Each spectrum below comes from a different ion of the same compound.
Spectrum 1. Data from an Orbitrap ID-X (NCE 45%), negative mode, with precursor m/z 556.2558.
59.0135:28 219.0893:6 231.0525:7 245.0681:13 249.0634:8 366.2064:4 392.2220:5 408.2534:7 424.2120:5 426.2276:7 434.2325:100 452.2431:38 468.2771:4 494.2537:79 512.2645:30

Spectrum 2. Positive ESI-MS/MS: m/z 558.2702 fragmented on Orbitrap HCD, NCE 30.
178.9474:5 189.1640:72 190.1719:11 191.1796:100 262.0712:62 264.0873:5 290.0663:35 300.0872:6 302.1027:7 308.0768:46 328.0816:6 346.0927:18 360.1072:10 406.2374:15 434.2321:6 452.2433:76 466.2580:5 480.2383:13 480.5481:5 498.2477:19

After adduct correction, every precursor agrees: 557.2631 from 556.2558 as [M-H]-; 557.2629 from 558.2702 as [M+H]+.
Q: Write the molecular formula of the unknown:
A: C30H39NO9
Q: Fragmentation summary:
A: from the [M+H]+ precursor, 452.2433 C27H34NO5+, 308.0768 C14H14NO7+, 262.0712 C13H12NO5+, 191.1796 C14H23+, 189.1640 C14H21+
Q: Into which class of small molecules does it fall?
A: Amino acids, peptides, and analogues
Q: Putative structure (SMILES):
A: C(CC(C(=O)O)N1Cc2c(cc(O)c3c2OC2(C3)C(C)CCC3C(C)(C)C(OC(C)=O)CCC32C)C1=O)C(=O)O
